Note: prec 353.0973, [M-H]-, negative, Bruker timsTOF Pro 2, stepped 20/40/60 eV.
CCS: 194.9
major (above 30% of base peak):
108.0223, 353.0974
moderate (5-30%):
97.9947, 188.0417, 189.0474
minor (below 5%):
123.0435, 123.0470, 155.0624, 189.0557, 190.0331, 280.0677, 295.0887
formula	C19H18N2O3S
fragments	188.0417 C10H8N2S-, 108.0223 C6H4O2-, 97.9947 C3H2N2S-
groups	amide; methoxy; benzene ring; thiazole
smiles	COc1ccc(OCC(=O)Nc2ncc(Cc3ccccc3)s2)cc1
